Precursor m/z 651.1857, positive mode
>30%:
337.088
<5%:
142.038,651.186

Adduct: [2M+Na]+
Formula: C16H12F2N4O
Rdbe: 12
Smiles: O=C(NC1CC1c1ccc(F)cc1F)c1nccn2ccnc12
Instrument: Bruker timsTOF Pro 2
Collision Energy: stepped 20/40/60 eV
Ccs: 230.8
